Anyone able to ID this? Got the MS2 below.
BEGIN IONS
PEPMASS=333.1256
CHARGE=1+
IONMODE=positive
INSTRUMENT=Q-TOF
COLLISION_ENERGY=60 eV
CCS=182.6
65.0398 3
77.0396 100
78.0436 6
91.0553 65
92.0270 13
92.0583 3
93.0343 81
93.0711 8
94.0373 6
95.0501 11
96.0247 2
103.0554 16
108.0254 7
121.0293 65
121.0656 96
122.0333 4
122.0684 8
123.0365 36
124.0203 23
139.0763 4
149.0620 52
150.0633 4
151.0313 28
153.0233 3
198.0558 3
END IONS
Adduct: [M+H]+
Formula: C17H17FN2O4
Smiles: CCOc1cccc(C(=O)Nc2ccc(F)c(NC(=O)OC)c2)c1
